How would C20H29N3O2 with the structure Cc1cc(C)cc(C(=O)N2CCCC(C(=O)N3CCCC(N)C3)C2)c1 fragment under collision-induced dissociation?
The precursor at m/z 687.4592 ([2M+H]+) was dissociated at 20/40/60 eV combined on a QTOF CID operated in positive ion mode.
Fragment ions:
133.0655|7[C9H9O+] 244.1341|10[C15H18NO2+]
344.2344|100[C20H30N3O2+]
